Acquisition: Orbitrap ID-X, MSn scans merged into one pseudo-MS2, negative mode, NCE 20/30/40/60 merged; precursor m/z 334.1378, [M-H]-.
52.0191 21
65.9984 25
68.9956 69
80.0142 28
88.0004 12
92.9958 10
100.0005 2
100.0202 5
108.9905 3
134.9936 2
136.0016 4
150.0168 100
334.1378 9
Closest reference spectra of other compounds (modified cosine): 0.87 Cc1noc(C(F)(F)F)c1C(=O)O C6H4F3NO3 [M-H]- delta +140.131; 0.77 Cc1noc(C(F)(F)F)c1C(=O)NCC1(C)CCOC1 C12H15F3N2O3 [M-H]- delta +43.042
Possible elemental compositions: C20H21N3S (-1.6 ppm), C14H20F3N3O3 (-1.8 ppm), C16H24ClF2NO2 (-3.8 ppm); 20 CHNOPSFCl formulas within 5 ppm
Chemical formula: C14H20F3N3O3
Functional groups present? amide; tertiary amine; morpholine; trifluoromethyl
Propose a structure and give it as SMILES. Cc1noc(C(F)(F)F)c1C(=O)NCC(C)(C)N1CCOCC1
